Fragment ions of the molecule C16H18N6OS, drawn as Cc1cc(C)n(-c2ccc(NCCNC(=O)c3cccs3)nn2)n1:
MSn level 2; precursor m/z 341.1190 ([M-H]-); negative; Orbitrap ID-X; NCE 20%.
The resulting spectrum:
Peak m/z,Intensity,ion
41.9981,62,CNO-
82.9956,3,C4H3S-
188.0935,9,C9H10N5-
257.1151,100,C12H13N6O-
341.1186,83,C16H17N6OS-
